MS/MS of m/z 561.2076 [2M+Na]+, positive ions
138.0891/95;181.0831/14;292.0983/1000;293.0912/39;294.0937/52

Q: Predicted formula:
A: C13H19NO3S
Q: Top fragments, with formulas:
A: 292.0983 C13H19NNaO3S+, 138.0891 C6H13NNaO+
Q: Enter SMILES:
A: CC(C)(C)CC(=O)NC(CC(=O)O)c1cccs1
Q: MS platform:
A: Bruker timsTOF Pro 2
Q: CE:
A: 40 eV
Q: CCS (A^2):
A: 234.5
